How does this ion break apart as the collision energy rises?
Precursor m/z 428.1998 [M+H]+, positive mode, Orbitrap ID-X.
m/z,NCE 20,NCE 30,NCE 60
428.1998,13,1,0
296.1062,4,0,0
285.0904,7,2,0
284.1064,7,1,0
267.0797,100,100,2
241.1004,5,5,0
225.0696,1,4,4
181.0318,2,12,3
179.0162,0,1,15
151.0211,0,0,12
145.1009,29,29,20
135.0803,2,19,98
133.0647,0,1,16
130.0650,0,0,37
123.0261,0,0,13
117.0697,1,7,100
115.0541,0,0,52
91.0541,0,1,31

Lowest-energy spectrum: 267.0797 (C12H15N2O3S+) on top. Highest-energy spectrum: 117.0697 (C9H9+) on top.
Fragments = 267.0797 C12H15N2O3S+; 181.0318 C9H9O2S+; 179.0162 C9H7O2S+; 151.0211 C8H7OS+; 145.1009 C11H13+; 130.0650 C9H8N+; 123.0261 C7H7S+; 117.0697 C9H9+
Formula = C23H29N3O3S
Smiles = CN(C)S(=O)(=O)c1cccc2c1CCN(C(=O)NCC1(Cc3ccccc3)CC1)C2
